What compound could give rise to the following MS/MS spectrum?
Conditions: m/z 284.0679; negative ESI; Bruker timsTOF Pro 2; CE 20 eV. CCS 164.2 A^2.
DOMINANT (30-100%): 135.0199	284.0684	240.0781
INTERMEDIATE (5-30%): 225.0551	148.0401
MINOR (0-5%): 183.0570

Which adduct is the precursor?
[M-H]-
What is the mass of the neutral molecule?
285.0750
Ion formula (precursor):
C14H10N3O4-
What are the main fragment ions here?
240.0781 C13H10N3O2-; 148.0401 C8H6NO2-; 135.0199 C6H3N2O2-
Label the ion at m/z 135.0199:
C6H3N2O2-
Interpret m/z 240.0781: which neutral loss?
CO2
Based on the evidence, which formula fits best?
C14H11N3O4
Give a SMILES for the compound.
Cn1c(=O)oc2c(C(=O)Nc3ccncc3O)cccc21
